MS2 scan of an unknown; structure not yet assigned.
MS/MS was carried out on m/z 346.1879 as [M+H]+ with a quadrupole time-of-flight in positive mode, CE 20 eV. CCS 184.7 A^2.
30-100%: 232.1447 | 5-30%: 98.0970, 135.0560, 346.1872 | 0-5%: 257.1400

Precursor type [M+H]+; M(neutral) = 346.1879 - 1.0073 = 345.1806 Da.
Searched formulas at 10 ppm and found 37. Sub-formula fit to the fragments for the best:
C17H23N5O3 +1.5 ppm, 100%
C12H24ClN9O +4.0 ppm, 100%
C11H24N9O2P +4.5 ppm, 100%
Equal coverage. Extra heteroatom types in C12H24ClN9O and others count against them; C17H23N5O3 stands (+1.5 ppm, RDBE 9).
My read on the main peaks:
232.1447 C13H18N3O+, loss of C4H6N2O2
135.0560 C7H7N2O+, loss of C10H17N3O2
98.0970 C6H12N+, loss of C11H12N4O3
Solution: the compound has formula C17H23N5O3 and SMILES COCc1nc(C2CCCCCN2C(=O)c2cc(C3CC3)[nH]n2)no1.
